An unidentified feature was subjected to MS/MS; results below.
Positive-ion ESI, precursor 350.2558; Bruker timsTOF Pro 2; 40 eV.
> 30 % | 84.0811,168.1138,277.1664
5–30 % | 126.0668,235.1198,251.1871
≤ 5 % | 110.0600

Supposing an [M+H]+ ion, M works out to 350.2558 - 1.0073 = 349.2485 Da.
Formula: C18H31N5O2, +2.1 ppm, RDBE 6 (one of 12 candidates at 10 ppm).
So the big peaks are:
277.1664 C14H21N4O2+, loss of C4H11N
251.1871 C13H23N4O+, loss of C5H9NO
235.1198 C11H15N4O2+, loss of C7H17N
168.1138 C8H14N3O+, loss of C10H18N2O
126.0668 C5H8N3O+, loss of C13H24N2O
84.0811 C5H10N+, loss of C13H22N4O2; tetrahydropyridinium (piperidine type)
These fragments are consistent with N-tert-butyl-3-{4-[methyl(propan-2-yl)amino]-6-oxo-1,6-dihydropyridazin-1-yl}piperidine-1-carboxamide, C18H31N5O2 (CC(C)N(C)c1cnn(C2CCCN(C(=O)NC(C)(C)C)C2)c(=O)c1).
